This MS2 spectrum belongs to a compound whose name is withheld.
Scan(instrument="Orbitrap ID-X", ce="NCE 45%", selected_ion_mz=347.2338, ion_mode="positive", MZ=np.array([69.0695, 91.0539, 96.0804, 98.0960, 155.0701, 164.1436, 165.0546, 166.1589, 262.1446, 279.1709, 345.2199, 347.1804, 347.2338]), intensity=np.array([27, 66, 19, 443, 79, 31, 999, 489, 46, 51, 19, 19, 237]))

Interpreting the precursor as [M+H]+ gives M = 347.2338 - 1.0073, i.e. 346.2265 Da.
My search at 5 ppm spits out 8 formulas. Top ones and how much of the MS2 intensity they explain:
C13H30N8OS +0.6 ppm, 52%
C17H31FN2O4 -0.8 ppm, 49%
C20H30N2O3 +2.5 ppm, 99%
C18H32F2N2S +3.2 ppm, 99%
Fragment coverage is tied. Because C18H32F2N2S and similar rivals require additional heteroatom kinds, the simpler C20H30N2O3 is chosen (+2.5 ppm; RDBE 7).
Taking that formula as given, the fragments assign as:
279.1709 C15H23N2O3+, loss of C5H8
166.1589 C11H20N+, loss of C9H11NO3
165.0546 C9H9O3+, loss of C11H22N2
98.0960 C6H12N+, loss of C14H19NO3
91.0539 C7H7+, loss of C13H24N2O3
Give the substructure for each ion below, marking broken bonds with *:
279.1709 *N1CCC(CNC(=O)c2cc(OC)cc(OC)c2)CC1
166.1589 *CC1CCN(C2CCCC2)CC1
165.0546 *C(=O)c1cc(OC)cc(OC)c1
Correct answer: COc1cc(OC)cc(C(=O)NCC2CCN(C3CCCC3)CC2)c1 with formula C20H30N2O3
